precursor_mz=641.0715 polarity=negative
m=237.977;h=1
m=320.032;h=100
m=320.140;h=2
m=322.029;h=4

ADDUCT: [2M-H]-
FORMULA: C11H10F3N3O3S
RDBE: 7
INSTRUMENT: Bruker timsTOF Pro 2
COLLISION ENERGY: 20 eV
CCS: 215.9
